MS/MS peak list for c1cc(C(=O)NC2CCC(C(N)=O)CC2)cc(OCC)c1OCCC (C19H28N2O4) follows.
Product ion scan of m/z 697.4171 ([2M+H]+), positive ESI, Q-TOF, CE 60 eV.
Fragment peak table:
data <- data.frame(productMz = c(111.0462, 126.0930, 165.0560, 207.1015, 224.1309, 304.1894, 349.2113),
  intensity = c(17, 100, 16, 76, 19, 38, 14))
Collision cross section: 282.8
